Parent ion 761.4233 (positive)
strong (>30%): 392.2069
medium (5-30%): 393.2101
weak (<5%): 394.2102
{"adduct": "[2M+Na]+", "neutral_mass": "369.2165", "formula": "C20H27N5O2", "fragments": "392.2069 C20H27N5NaO2+", "instrument": "Bruker timsTOF Pro 2", "collision_energy": "60 eV", "ccs": "288.8"}
